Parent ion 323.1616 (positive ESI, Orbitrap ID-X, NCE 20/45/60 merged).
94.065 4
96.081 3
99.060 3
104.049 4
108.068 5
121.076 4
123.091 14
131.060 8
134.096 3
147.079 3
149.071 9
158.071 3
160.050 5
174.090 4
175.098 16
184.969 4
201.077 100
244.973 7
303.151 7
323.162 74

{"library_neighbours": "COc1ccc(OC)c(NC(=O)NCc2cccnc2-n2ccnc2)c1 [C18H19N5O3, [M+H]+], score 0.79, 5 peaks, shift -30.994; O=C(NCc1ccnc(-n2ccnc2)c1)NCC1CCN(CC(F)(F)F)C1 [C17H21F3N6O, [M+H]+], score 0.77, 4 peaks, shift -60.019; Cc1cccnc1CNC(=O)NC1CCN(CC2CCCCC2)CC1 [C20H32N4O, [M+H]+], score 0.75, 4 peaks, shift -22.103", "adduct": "[M+H]+", "formula": "C17H18N6O", "precursor_ion": "C17H19N6O+", "fragments": "201.077 C10H9N4O+, 175.098 C9H11N4+, 123.091 C7H11N2+", "smiles": "CC(C)c1ncncc1C(=O)Nc1cccc(-c2nncn2C)c1"}
